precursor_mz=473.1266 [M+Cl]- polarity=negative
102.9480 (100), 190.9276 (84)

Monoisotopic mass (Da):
438.1571
Possible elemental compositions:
C22H23ClN6O2 (+0.2 ppm), C10H26ClF2N10O3P (-2.6 ppm), C21H27ClN2O6 (+3.3 ppm), C13H27F4N6O2PS (-4.1 ppm), C15H28ClFN8S2 (+4.8 ppm); 116 CHNOPSFCl formulas within 5 ppm
Which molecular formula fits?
C22H23ClN6O2
Identify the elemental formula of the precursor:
C22H23Cl2N6O2-
Which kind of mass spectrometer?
Orbitrap ID-X
Which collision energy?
merged NCE 15/20/60
